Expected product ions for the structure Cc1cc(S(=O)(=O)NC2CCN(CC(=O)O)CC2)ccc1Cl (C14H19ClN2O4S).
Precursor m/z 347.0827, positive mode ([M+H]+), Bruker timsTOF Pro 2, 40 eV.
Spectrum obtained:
83.0733 (24), 88.0394 (75), 96.0811 (90), 111.0922 (39), 114.0551 (30), 114.0919 (42), 125.0154 (34), 140.1077 (34), 142.0866 (100), 149.0767 (59), 183.1136 (54), 188.9776 (23)
CCS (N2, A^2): 186.2
